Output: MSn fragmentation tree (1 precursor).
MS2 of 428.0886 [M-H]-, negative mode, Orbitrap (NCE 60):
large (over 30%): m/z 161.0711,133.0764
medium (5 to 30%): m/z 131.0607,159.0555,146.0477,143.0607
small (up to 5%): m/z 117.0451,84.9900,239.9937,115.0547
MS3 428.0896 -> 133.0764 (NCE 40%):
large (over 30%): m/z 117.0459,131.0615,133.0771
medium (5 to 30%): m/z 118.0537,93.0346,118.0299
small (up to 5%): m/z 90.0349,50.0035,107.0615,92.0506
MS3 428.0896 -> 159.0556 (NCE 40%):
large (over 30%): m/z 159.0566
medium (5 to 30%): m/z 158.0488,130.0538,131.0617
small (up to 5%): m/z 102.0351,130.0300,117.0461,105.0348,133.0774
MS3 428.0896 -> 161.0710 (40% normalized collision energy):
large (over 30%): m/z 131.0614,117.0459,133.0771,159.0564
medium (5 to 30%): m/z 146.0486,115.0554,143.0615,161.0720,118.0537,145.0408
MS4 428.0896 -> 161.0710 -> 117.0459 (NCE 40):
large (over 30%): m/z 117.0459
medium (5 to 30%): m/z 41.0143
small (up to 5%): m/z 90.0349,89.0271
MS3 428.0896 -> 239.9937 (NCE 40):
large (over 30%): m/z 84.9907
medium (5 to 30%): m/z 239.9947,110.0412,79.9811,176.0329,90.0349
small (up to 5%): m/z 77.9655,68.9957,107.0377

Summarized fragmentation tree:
C18H17F3N3O4S- -(C10H8F3NO4S)-> C8H9N2-
C18H17F3N3O4S- -(C9H10F3NO3S)-> C9H7N2O-
C18H17F3N3O4S- -(C9H8F3NO3S)-> C9H9N2O- -(C2H4O)-> C7H5N2-
- Assigned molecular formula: C18H18F3N3O4S
- SMILES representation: Cc1nn(CCNS(=O)(=O)c2ccc(OC(F)(F)F)cc2)c(C)c1-c1ccco1
